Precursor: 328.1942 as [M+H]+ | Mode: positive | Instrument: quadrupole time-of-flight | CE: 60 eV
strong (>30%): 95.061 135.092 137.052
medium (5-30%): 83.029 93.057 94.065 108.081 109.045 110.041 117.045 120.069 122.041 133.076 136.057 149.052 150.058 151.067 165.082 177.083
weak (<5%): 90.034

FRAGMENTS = 165.082 C9H10FN2+, 137.052 C7H6FN2+, 135.092 C8H11N2+, 117.045 C7H5N2+, 95.061 C5H7N2+
DIAGNOSTIC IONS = 109.045 = fluorobenzyl
FORMULA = C18H22FN5
SMILES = Fc1cccc2c1nc(CN1CCCC1c1cnn(C)c1)n2CC
NAME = 1-ethyl-4-fluoro-2-{[2-(1-methyl-1H-pyrazol-4-yl)pyrrolidin-1-yl]methyl}-1H-1,3-benzodiazole
